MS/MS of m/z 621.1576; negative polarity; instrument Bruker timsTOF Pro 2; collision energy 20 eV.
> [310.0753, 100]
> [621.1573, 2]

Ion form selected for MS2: [2M-H]-. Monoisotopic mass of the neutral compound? 311.0827. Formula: C14H17NO5S.
